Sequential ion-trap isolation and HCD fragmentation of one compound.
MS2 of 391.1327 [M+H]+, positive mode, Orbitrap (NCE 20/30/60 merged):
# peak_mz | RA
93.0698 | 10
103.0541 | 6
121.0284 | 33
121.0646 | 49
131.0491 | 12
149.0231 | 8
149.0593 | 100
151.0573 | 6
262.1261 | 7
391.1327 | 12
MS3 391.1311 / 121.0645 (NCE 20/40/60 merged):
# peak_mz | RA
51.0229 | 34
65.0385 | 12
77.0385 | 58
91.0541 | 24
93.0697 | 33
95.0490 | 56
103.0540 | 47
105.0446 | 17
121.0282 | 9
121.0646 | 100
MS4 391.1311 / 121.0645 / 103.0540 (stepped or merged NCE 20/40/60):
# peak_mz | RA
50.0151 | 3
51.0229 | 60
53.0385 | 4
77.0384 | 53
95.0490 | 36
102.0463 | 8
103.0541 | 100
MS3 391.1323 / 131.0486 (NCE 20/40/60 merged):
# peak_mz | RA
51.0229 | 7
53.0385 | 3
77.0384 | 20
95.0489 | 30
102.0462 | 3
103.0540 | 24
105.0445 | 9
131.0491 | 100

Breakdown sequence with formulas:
C19H23N2O5S+, minus C11H14N2O4S gives C8H9O+, minus H2O gives C8H7+
C19H23N2O5S+, minus C10H16N2O4S gives C9H7O+
What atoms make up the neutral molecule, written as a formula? C19H22N2O5S
Which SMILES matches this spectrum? C1CCN(c2ccc(OC)c(NC(=O)c3ccccc3OCC)c2)S1(=O)=O
